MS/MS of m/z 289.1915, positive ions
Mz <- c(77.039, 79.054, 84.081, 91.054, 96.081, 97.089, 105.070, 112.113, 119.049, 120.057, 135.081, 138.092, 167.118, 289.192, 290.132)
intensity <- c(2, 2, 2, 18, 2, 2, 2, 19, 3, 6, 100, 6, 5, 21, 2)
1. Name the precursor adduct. [M+H-H2O]+
2. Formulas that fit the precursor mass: C10H26N8OS (-0.8 ppm), C17H26N2O3 (+1.5 ppm), C11H27N6O2P (+4.8 ppm), C10H23FN8O2 (+6.5 ppm), C17H26F4 (-7.4 ppm); 14 CHNOPSFCl formulas within 10 ppm
3. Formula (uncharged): C17H26N2O3
4. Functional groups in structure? alcohol, methoxy, urea, benzene ring, pyrrolidine
5. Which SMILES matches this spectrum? c1cc(OC)c(C)cc1CNC(=O)N1CCCC1C(C)(C)O
6. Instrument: Bruker timsTOF Pro 2
7. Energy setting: stepped 20/40/60 eV
8. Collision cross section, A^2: 173.8
